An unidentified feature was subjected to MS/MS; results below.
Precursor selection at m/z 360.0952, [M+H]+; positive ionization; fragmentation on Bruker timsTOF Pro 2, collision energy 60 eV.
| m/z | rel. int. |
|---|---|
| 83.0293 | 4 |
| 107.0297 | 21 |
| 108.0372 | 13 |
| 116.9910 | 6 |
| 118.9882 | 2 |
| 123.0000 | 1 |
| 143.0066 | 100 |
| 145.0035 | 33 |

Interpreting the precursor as [M+H]+ gives M = 360.0952 - 1.0073, i.e. 359.0879 Da.
Of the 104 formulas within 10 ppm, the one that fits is C15H19ClFN3O2S (+2.4 ppm, RDBE 7).
Annotated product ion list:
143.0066 C7H5ClF+, loss of C8H15N3O2S
108.0372 C7H5F+, loss of C8H15ClN3O2S
107.0297 C7H4F+, loss of C8H16ClN3O2S
Substructures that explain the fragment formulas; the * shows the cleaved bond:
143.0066 *Cc1cc(F)ccc1Cl
108.0372 *Cc1cc(F)ccc1*
107.0297 *Cc1cc(F)ccc1*
The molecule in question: 1-[(2-chloro-5-fluorophenyl)methyl]-N-ethyl-N,3,5-trimethyl-1H-pyrazole-4-sulfonamide (C15H19ClFN3O2S), SMILES CCN(C)S(=O)(=O)c1c(C)nn(Cc2cc(F)ccc2Cl)c1C.
